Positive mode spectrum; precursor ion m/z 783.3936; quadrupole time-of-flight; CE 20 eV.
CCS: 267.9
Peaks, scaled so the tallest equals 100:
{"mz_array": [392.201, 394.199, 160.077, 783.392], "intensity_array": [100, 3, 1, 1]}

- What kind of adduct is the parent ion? [2M+H]+
- Chemical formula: C20H29N3O3S
- Compound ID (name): N-cyclopentyl-1-(1-methyl-2,3-dihydro-1H-indole-6-carbonyl)piperidine-3-sulfonamide
- Enter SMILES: CN1CCc2ccc(C(=O)N3CCCC(S(=O)(=O)NC4CCCC4)C3)cc21
